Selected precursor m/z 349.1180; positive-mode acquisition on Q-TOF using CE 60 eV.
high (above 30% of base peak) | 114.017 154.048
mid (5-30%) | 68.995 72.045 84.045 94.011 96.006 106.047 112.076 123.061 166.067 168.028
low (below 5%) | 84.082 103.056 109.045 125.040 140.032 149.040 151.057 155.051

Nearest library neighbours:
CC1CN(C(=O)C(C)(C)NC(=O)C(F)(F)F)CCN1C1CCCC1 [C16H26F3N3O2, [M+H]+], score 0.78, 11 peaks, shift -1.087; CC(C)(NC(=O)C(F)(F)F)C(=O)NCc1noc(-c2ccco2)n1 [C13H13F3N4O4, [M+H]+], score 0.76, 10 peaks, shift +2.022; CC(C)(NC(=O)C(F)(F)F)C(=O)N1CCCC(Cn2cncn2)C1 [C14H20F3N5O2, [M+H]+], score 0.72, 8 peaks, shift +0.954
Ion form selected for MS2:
[M+H]+
Formulas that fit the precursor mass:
C18H18F2N2OS (-0.2 ppm), C15H16F4N2O3 (+2.9 ppm), C10H18Cl2N10 (+4.1 ppm), C10H14F6N6O (-7.5 ppm); 100 CHNOPSFCl formulas within 10 ppm
Deduce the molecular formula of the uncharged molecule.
C15H16F4N2O3
Top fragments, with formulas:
154.048 C5H7F3NO+, 123.061 C8H8F+, 114.017 C2H3F3NO+, 96.006 C2HF3N+, 94.011 C2H2F2NO+, 84.045 C4H6NO+, 72.045 C3H6NO+, 68.995 CF3+
Detected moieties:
amide, benzene ring, trifluoromethyl, aryl fluoride
Annotated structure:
N(C(=O)C(F)(F)F)C(C)(C)C(=O)N1CCOc2cccc(F)c2C1
